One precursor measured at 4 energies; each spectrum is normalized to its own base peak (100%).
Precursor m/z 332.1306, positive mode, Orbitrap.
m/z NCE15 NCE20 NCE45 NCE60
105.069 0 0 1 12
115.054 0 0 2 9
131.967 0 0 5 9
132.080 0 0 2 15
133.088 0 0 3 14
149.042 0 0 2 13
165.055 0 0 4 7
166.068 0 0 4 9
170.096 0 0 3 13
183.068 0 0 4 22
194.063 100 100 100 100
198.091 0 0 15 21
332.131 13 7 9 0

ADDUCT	[M+H]+
FORMULA	C18H21NO3S
SMILES	COc1cccc(C(=O)c2c(N)sc3c2CCC(C)C3)c1OC
